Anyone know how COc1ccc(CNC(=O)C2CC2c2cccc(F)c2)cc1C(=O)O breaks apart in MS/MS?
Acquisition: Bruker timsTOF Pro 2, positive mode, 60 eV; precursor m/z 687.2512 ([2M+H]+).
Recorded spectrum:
Minor, 0-5%: m/z 164.0705
Intermediate, 5-30%: m/z 133.0293 135.0449 163.0555
Dominant, 30-100%: m/z 165.0554 326.1189
Collision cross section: 245.1
